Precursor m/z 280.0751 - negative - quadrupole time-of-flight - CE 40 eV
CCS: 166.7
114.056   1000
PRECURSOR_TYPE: [M-H]-. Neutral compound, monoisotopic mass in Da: 281.0819. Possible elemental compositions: C14H16ClNO3 (+1.8 ppm), C10H14F3N3OS (+5.0 ppm), C12H12F5NO (-5.4 ppm); 32 CHNOPSFCl formulas within 10 ppm. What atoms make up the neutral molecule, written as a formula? C14H16ClNO3. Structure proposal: O=C(O)C1CCCN1C(=O)CCc1cccc(Cl)c1.
